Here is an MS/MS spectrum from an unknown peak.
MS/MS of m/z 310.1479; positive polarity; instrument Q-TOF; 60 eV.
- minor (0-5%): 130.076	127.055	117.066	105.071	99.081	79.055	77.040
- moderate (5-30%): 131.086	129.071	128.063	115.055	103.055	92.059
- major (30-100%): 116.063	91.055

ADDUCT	[M+H]+
NEUTRAL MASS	309.1399
DIAGNOSTIC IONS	91.055 = benzyl/tropylium
FORMULA	C16H23NO3S
SMILES	c1c(S(=O)(=O)NCC2CCOCC2)ccc2c1CCCC2
NAME	N-[(oxan-4-yl)methyl]-5,6,7,8-tetrahydronaphthalene-2-sulfonamide
